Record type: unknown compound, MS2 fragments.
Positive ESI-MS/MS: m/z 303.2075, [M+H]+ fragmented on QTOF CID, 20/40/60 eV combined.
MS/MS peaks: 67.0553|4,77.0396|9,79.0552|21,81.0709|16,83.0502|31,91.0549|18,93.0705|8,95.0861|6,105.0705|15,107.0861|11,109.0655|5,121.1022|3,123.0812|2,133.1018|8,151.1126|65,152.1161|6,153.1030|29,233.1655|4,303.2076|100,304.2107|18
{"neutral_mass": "302.1994", "precursor_ion": "C18H27N2O2+", "formula": "C18H26N2O2", "rdbe": "7", "smiles": "C1CCc2c(CNC3C4CCOC4C34CCCC4)noc2C1"}
